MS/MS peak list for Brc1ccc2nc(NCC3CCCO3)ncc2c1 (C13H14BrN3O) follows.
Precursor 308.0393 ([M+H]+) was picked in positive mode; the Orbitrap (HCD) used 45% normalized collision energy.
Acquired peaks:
43.0179 6 <C2H3O+>
55.0542 3 <C4H7+>
57.0699 8 <C4H9+>
67.0542 14 <C5H7+>
85.0647 17 <C5H9O+>
223.9820 100 <C8H7BrN3+>
235.9820 17 <C9H7BrN3+>
308.0396 11 <C13H15BrN3O+>
